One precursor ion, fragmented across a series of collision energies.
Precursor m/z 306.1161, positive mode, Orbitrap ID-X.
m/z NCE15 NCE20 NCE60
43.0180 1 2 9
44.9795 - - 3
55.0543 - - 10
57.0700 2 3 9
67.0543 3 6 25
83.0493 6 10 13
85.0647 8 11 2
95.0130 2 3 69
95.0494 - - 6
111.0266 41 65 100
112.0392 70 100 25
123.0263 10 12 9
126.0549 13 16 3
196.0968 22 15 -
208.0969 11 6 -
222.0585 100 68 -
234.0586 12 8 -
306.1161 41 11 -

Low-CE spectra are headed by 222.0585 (C11H12NO2S+); high-CE spectra are headed by 111.0266 (C6H7S+).
- How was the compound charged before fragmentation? [M+H]+
- Empirical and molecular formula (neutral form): C16H19NO3S
- Top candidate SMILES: O=C(c1ccco1)N(CCc1cccs1)C1CCOCC1
